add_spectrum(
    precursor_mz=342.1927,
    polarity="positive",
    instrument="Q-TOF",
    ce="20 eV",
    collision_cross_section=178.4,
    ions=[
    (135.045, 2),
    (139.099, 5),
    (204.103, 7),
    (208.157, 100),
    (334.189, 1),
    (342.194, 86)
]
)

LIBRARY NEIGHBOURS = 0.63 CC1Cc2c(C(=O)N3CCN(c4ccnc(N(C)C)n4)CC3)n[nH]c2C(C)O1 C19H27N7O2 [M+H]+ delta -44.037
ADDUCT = [M+H]+
FORMULA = C18H23N5O2
SMILES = Cc1ccc(C(=O)N2CCC(N(C)Cc3nccc(N)n3)C2)c(O)c1
